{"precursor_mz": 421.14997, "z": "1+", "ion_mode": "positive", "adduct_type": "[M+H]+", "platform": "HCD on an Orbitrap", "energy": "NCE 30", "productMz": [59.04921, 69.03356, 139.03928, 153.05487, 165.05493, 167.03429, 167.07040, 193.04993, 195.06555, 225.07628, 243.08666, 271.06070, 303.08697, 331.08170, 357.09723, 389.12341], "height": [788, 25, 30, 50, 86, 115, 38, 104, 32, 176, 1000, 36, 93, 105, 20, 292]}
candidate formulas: C13H30FN4O4PS2 (-0.8 ppm), C21H24O9 (+1.6 ppm), C21H23F2N2O3P (+3.0 ppm); 98 CHNOPSFCl formulas within 5 ppm
formula: C21H24O9
neutral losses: CH4O (methanol) to 389.12341
class: Carbonyl compounds
name: methyl 3,5-dimethoxy-2-[5-methoxy-6-(2-methoxypropyl)-4-oxopyran-3-carbonyl]benzoate
smiles: o1cc(C(=O)c2c(OC)cc(OC)cc2C(=O)OC)c(=O)c(OC)c1CC(C)OC
